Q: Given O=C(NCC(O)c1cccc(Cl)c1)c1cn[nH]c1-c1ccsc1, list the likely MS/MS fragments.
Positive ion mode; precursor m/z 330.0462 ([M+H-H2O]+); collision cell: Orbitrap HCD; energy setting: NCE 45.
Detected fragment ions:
above 30% of base peak: 177.0117
5-30%: 150.0007 88.0753 70.0648
below 5%: 102.0910 57.0696
